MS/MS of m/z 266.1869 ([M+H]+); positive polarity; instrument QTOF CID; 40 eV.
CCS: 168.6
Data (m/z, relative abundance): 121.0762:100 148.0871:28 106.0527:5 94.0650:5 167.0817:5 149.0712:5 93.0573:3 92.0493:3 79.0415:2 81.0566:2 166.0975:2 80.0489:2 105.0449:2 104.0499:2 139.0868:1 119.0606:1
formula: C14H23N3O2
smiles: CC(C)CC(CO)NC(=O)c1cc(N(C)C)ccn1
